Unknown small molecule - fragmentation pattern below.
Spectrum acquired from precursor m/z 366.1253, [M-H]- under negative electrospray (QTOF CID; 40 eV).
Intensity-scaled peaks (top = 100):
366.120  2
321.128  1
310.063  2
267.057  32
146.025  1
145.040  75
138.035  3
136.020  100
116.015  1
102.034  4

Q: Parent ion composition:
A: C20H17FN3O3-
Q: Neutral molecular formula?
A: C20H18FN3O3
Q: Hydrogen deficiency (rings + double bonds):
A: 13
Q: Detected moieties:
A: amide; benzene ring; aryl fluoride
Q: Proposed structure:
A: CC1(C)CC(NC(=O)c2n[nH]c(=O)c3ccccc23)c2ccc(F)cc2O1
